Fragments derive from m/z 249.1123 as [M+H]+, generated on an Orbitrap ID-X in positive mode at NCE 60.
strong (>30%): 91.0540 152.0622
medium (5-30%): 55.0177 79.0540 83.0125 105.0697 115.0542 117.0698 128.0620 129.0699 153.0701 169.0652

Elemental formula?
C14H16O4
Proposed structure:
COC1=CC(=O)OC(CCc2ccccc2)C1O
Compound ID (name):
(+)-Dihydrokawain-5-ol
The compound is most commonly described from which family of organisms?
Piperaceae
